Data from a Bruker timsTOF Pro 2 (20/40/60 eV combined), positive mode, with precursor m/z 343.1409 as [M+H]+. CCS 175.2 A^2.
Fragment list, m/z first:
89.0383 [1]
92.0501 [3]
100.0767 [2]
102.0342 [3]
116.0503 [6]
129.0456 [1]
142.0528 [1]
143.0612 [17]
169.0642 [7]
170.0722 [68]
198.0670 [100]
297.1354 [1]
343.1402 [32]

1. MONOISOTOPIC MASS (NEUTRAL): 342.1328
2. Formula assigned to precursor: C17H19N4O4+
3. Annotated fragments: 198.0670 C11H8N3O+, 170.0722 C10H8N3+, 143.0612 C9H7N2+, 116.0503 C8H6N+, 92.0501 C6H6N+
4. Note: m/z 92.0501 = C6H6N+
5. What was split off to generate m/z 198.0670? C6H11NO3
6. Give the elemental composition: C17H18N4O4
7. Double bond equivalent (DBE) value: 11
8. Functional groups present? carboxylic acid; amide; methoxy; aniline nitrogen; benzene ring; pyrrolidine
9. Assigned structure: COC1(C(=O)O)CCN(C(=O)c2cccc(Nc3cnccn3)c2)C1
